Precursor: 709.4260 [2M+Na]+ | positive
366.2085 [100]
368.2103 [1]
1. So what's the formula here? C18H33NO3S
2. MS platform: Bruker timsTOF Pro 2
3. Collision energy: 60 eV
4. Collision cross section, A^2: 271.2
